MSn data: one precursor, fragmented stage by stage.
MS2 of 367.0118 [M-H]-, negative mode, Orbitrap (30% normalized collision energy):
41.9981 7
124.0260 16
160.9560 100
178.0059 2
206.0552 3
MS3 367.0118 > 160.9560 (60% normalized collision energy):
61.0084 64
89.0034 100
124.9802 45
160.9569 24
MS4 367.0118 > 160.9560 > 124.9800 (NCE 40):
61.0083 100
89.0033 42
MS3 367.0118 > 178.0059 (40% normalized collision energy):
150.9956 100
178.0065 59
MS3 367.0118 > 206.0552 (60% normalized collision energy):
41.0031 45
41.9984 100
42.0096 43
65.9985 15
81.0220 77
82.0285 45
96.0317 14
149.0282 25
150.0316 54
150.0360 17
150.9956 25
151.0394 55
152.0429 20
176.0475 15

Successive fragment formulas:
C13H9Cl2N6O3- -(C7H6N6O2)-> C6H3Cl2O- -(ClH)-> C6H2ClO-
C13H9Cl2N6O3- -(C4H4ClN5O2)-> C9H5ClNO-
C13H9Cl2N6O3- -(C6H3Cl2O)-> C7H6N6O2-
FORMULA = C13H10Cl2N6O3
SMILES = n1n[nH]nc1CNC(=O)c1cc(COc2c(Cl)cccc2Cl)on1
